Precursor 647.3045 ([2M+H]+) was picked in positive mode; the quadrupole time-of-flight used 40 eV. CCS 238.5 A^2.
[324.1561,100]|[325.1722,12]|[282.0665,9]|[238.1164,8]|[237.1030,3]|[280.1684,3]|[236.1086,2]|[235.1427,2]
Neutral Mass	323.1481
Formula	C15H21N3O5
Fragments	324.1561 C15H22N3O5+
Smiles	Cc1nc(C2CCN(C(=O)OC3CCOC3)CC2)[nH]c1C(=O)O
